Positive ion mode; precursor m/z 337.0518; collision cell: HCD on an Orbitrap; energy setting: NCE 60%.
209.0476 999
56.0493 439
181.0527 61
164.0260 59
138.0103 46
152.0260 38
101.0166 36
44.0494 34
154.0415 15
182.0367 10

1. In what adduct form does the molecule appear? [M+H]+
2. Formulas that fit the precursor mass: C14H13ClN4O2S (-0.7 ppm), C10H11F2N4O5P (+3.0 ppm), C16H14Cl2N2O2 (+3.8 ppm), C9H17ClO11 (-4.2 ppm); 61 CHNOPSFCl formulas within 5 ppm
3. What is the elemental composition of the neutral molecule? C14H13ClN4O2S
4. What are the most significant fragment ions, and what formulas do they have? 209.0476 C10H10ClN2O+, 181.0527 C9H10ClN2+, 56.0493 C3H6N+
5. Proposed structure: O=C(CN1CCN(c2cccc(Cl)c2)C1=O)Nc1nccs1
